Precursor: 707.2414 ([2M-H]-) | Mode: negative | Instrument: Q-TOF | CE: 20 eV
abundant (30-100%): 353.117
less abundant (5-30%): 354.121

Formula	C19H19ClN4O
Fragments	353.117 C19H18ClN4O-
Rdbe	12
